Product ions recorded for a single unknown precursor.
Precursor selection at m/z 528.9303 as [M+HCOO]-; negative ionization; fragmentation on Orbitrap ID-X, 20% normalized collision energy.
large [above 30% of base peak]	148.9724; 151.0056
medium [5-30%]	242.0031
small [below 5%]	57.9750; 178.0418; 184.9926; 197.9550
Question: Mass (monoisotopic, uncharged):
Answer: 483.9318
Question: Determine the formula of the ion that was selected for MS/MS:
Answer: C19H15BrClN2O5S2-
Question: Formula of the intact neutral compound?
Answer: C18H14BrClN2O3S2
Question: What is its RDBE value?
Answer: 12
Question: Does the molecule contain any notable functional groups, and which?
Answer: sulfone, aniline nitrogen, thioether, benzene ring, aryl chloride, aryl bromide
Question: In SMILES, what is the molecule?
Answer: O=C(N=C1SC2CS(=O)(=O)CC2N1c1ccc(Cl)cc1)c1ccc(Br)cc1
